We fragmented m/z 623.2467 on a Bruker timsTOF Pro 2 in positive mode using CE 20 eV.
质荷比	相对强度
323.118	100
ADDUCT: [2M+Na]+
NEUTRAL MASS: 300.1285
FORMULA: C14H18F2N2O3
